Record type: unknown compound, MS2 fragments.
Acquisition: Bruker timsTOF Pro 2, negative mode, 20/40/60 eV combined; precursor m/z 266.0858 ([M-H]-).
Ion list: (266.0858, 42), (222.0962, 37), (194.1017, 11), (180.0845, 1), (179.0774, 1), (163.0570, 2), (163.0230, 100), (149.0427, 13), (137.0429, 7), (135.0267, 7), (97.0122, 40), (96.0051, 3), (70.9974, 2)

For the [M-H]- case the neutral comes to 266.0858 + 1.0073 = 267.0931 Da.
Accurate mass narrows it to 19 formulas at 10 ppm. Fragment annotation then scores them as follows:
C13H17NO3S +0.6 ppm, 98%
C8H18ClN5OS +3.8 ppm, 67%
C7H18N5O2PS +4.5 ppm, 90%
C8H12F3N5O2 -4.6 ppm, 75%
C7H18N5O2PS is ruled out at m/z 194.1017, a fragment that C13H17NO3S explains as C11H16NS-.
Formula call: C13H17NO3S | +0.6 ppm | RDBE 6
Formulas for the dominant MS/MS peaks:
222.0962 C12H16NOS-, loss of carbon dioxide (CO2)
194.1017 C11H16NS-, loss of C2O3
163.0230 C9H7OS-, loss of C4H9NO2
149.0427 C9H9S-, loss of C4H7NO3
137.0429 C8H9S-, loss of C5H7NO3
135.0267 C8H7S-, loss of C5H9NO3
97.0122 C5H5S-, loss of C8H11NO3
96.0051 C5H4S-, loss of C8H12NO3
Our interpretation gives 2-{N-ethyl-1-[2-(3-methylthiophen-2-yl)cyclopropyl]formamido}acetic acid (C13H17NO3S): C(=O)(C1CC1c1sccc1C)N(CC)CC(=O)O
